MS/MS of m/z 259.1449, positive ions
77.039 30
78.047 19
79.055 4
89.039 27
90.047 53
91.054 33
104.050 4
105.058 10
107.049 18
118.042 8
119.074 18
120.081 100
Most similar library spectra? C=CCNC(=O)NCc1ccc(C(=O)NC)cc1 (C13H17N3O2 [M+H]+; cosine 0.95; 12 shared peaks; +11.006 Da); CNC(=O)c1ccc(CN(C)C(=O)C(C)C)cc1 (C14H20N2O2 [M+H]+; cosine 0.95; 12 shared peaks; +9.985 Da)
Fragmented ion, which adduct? [M+H-H2O]+
Theoretical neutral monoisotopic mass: 276.1474
What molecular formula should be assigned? C15H20N2O3
Signature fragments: 91.054 = benzyl/tropylium, 77.039 = phenyl
Give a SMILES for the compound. CNC(=O)c1ccc(CNC(=O)C2CC(C)(O)C2)cc1
Which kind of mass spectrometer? Bruker timsTOF Pro 2
Which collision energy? 60 eV
CCS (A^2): 175.6
